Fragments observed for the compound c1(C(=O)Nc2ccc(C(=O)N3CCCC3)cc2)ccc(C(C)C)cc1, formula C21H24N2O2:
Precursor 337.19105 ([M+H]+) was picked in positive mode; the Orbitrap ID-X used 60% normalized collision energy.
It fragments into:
mz: 55.05395 91.05386 98.05961 121.02799 147.08002
Relative intensity: 164 42 87 76 999
ann: [C4H7+] [C7H7+] [C5H8NO+] - [C10H11O+]
